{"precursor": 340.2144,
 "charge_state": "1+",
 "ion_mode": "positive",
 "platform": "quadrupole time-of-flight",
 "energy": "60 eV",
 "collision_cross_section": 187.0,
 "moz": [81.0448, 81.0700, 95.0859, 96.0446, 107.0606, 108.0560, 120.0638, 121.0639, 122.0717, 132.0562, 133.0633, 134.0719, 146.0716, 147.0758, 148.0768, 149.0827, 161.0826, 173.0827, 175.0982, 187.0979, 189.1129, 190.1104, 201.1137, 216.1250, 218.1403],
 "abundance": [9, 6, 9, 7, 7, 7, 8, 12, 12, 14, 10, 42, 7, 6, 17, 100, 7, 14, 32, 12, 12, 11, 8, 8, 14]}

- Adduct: [M+H]+
- Proposed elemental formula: C19H25N5O
- SMILES: Cc1cn2nc(NC3CCN(C(=O)C4CC45CCCC5)C3)ccc2n1
